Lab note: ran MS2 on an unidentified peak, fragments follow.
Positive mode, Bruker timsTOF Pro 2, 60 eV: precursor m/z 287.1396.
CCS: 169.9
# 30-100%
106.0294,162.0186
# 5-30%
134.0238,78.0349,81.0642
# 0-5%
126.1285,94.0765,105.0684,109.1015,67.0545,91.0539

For [M+H-H2O]+ the neutral molecule weighs 287.1396 + 17.0033 = 304.1429.
29 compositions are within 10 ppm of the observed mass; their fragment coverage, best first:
C9H20N8O2S -0.3 ppm, 94%
C16H20N2O4 +1.9 ppm, 94%
C11H21ClN6O2 +4.7 ppm, 94%
C10H21N6O3P +5.3 ppm, 94%
C9H17FN8O3 +7.0 ppm, 94%
Result: C16H20N2O4 (+1.9 ppm, RDBE 8). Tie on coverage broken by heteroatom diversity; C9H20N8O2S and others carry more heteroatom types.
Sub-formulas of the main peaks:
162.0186 C8H4NO3+, loss of C8H15N
134.0238 C7H4NO2+, loss of C9H15NO
126.1285 C8H16N+, loss of C8H3NO3
109.1015 C8H13+, loss of C8H6N2O3
106.0294 C6H4NO+, loss of C10H15NO2
94.0765 C7H10+, loss of C9H9N2O3
67.0545 C5H7+, loss of C11H12N2O3
Note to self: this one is CC1CCC(O)(CNC(=O)c2cccc3oc(=O)[nH]c23)CC1, C16H20N2O4.
